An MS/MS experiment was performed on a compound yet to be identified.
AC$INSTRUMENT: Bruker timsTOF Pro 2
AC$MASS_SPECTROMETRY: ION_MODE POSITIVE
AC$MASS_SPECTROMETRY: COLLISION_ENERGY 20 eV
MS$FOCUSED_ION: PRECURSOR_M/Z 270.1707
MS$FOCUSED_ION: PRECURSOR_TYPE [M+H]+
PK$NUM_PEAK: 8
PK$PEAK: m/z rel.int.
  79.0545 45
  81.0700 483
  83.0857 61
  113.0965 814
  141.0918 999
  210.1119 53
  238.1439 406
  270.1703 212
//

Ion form [M+H]+; neutral M computed as 270.1707 - 1.0073 = 269.1634.
Mass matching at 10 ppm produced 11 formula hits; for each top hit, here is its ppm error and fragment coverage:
C7H23N7O2S +0.1 ppm, 82%
C14H23NO4 +2.7 ppm, 100%
C12H20FN5O -6.6 ppm, 63%
Chosen: C14H23NO4. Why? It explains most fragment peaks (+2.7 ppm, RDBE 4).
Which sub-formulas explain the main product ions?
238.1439 C13H20NO3+, loss of methanol (CH4O)
141.0918 C8H13O2+, loss of C6H11NO2
113.0965 C7H13O+, loss of C7H11NO3
83.0857 C6H11+, loss of C8H13NO4
81.0700 C6H9+, loss of C8H15NO4
Matched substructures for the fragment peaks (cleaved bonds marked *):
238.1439 *CCC1(C(=O)N2CCC(C)(C(=O)O)C2)CCC1
141.0918 *C(=O)C1(CCOC)CCC1
113.0965 *C1(CCOC)CCC1
83.0857 *CCC1(*)CCC1
The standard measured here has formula C14H23NO4 and structure COCCC1(C(=O)N2CCC(C)(C(=O)O)C2)CCC1.
